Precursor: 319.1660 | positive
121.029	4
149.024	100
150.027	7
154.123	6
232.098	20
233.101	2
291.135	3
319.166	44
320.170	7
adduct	[M+H]+
formula	C17H22N2O4
groups	amide; tertiary amine; benzene ring; morpholine; pyrrolidine
smiles	CC1C(N2CCOCC2)CCN1C(=O)c1cccc2c1OCO2
instrument	Bruker timsTOF Pro 2
collision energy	20/40/60 eV combined
ccs	171.3
